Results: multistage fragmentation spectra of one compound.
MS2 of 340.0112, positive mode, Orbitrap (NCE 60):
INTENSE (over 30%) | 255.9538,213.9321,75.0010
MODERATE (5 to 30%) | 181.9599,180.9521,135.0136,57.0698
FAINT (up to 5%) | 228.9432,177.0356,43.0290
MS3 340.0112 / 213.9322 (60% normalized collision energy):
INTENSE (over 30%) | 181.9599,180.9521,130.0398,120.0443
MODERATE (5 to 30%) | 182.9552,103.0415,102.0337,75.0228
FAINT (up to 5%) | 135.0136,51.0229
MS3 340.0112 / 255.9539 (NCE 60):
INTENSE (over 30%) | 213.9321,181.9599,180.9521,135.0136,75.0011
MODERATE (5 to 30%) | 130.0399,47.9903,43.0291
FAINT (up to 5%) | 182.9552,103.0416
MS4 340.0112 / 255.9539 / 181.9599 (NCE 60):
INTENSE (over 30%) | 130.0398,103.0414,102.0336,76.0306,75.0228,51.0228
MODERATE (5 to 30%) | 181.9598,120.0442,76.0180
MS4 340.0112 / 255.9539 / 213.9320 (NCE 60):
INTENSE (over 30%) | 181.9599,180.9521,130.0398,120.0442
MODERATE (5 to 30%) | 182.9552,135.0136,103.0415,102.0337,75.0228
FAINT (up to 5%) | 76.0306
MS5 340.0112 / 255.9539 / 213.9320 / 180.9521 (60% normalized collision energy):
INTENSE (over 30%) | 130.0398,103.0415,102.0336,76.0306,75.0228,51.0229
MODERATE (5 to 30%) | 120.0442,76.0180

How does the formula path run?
C13H15BrN3OS+, minus C5H8O gives C8H7BrN3S+, minus CH2N2 gives C7H5BrNS+, minus HS gives C7H4BrN+
{"adduct": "[M+H]+", "formula": "C13H14BrN3OS", "smiles": "CC(C)CC(=O)Nc1nc(-c2ccc(Br)cc2)ns1"}
